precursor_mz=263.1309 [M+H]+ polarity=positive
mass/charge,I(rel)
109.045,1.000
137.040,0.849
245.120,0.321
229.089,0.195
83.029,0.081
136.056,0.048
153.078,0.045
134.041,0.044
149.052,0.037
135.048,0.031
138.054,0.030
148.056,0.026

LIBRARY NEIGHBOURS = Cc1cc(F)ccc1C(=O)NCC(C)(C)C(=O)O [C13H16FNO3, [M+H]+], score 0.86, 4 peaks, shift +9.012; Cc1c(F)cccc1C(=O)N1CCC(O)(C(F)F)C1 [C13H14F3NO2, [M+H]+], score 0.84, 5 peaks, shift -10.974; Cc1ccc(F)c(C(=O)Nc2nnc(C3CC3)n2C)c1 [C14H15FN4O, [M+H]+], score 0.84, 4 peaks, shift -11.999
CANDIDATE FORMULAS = C15H19ClN2 (-0.2 ppm), C12H22O4S (-1.0 ppm), C13H15FN4O (+2.4 ppm), C11H20FN2O2P (-3.9 ppm), C8H18N6O2S (+9.3 ppm); 15 CHNOPSFCl formulas within 10 ppm
FORMULA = C13H15FN4O
FRAGMENTS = 245.120 C13H14FN4+, 137.040 C8H6FO+, 109.045 C7H6F+
DIAGNOSTIC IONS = 109.045 = fluorobenzyl
SMILES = Cc1ccc(F)cc1C(=O)Nc1nnc(C(C)C)[nH]1
NAME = 5-fluoro-2-methyl-N-[5-(propan-2-yl)-4H-1,2,4-triazol-3-yl]benzamide
INSTRUMENT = Bruker timsTOF Pro 2
COLLISION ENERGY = 40 eV
CCS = 163.9
